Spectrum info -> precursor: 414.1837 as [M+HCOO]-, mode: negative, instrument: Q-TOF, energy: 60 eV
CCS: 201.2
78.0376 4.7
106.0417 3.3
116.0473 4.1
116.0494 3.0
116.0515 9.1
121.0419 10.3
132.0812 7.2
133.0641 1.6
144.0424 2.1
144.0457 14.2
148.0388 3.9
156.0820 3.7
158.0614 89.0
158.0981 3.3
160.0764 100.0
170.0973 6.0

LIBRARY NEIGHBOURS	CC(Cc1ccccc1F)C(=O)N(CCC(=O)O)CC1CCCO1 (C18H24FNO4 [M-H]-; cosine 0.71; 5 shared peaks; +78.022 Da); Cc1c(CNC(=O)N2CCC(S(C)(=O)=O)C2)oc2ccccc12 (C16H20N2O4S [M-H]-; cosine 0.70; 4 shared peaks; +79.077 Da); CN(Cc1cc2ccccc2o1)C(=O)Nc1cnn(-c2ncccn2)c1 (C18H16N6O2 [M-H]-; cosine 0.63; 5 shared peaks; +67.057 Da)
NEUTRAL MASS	369.1853
FORMULA	C21H24FN3O2
PRECURSOR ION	C22H25FN3O4-
FRAGMENTS	170.0973 C12H12N-, 160.0764 C10H10NO-, 158.0981 C11H12N-, 158.0614 C10H8NO-, 156.0820 C11H10N-, 144.0457 C9H6NO-, 132.0812 C9H10N-
RDBE	11
GROUPS	amide; benzene ring; pyridine; piperidine; aryl fluoride
SMILES	CC(Cc1ccccc1F)C(=O)NC1CCN(C(=O)c2ccncc2)CC1
